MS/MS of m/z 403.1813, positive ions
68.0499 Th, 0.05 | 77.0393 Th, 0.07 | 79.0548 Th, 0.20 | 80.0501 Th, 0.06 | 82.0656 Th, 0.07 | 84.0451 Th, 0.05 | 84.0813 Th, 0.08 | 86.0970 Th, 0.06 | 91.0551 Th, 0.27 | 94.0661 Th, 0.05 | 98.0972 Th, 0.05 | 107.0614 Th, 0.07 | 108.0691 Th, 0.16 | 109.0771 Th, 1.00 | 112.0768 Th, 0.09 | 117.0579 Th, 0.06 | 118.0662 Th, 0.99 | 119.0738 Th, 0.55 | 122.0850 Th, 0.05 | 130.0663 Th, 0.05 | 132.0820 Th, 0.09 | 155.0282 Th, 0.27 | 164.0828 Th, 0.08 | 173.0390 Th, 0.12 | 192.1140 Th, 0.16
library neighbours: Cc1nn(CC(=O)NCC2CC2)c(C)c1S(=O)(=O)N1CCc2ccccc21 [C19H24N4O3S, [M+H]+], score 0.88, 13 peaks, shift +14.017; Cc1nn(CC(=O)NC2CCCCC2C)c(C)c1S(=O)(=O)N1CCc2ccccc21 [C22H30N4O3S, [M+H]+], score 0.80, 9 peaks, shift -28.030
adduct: [M+H]+
neutral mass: 402.1726
candidate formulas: C20H26N4O3S (+3.6 ppm), C17H30N4O3S2 (-4.7 ppm), C20H29F2O4P (-7.8 ppm), C11H28Cl2N10O2 (-8.3 ppm), C22H27FN2O2S (-9.2 ppm); 120 CHNOPSFCl formulas within 10 ppm
formula: C20H26N4O3S
fragments: 119.0738 C8H9N+, 118.0662 C8H8N+, 109.0771 C6H9N2+
smiles: Cc1nn(CC(=O)N(CC)C2CC2)c(C)c1S(=O)(=O)N1CCc2ccccc21
instrument: Bruker timsTOF Pro 2
collision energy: 60 eV
ccs: 196.5
